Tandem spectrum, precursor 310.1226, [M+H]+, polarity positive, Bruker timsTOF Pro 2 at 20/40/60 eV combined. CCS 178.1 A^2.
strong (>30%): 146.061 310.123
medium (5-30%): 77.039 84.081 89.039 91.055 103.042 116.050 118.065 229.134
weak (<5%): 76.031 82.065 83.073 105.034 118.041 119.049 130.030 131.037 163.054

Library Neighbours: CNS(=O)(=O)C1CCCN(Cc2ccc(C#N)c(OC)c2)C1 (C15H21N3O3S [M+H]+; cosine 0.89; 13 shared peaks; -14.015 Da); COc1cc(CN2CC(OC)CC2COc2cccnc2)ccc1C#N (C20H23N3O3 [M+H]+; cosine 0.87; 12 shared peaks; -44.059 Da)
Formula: C14H19N3O3S
Smiles: COc1cc(CN2CCCC(S(N)(=O)=O)C2)ccc1C#N
